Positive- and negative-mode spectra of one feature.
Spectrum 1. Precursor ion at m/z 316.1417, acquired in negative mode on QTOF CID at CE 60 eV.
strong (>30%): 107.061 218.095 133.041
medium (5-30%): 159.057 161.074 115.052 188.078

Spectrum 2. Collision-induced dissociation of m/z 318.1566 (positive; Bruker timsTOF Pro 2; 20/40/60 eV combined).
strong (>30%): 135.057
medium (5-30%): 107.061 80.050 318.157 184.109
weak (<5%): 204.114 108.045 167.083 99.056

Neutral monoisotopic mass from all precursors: 317.1490 from 316.1417 as [M-H]-, 317.1493 from 318.1566 as [M+H]+.
FORMULA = C15H19N5O3
FRAGMENTS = from the [M-H]- precursor, 218.095 C11H12N3O2-, 161.074 C9H9N2O-, 159.057 C9H7N2O-, 133.041 C7H5N2O-, 107.061 C6H7N2-
SMILES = Cn1cc(OC2COCC2NC(=O)c2c[nH]nc2C2CC2)cn1
